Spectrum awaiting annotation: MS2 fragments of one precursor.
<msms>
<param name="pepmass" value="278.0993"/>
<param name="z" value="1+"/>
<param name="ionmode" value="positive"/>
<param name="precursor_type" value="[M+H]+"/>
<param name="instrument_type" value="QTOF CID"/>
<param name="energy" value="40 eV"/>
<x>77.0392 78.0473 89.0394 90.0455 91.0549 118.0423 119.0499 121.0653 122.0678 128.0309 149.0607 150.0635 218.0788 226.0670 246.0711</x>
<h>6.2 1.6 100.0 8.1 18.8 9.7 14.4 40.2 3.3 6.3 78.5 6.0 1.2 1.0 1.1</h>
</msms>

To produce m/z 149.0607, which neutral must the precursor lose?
C6H5F2N
Which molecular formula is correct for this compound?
C15H13F2NO2
Translate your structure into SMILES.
c1ccc(C(=O)Nc2ccc(F)c(F)c2)cc1COC
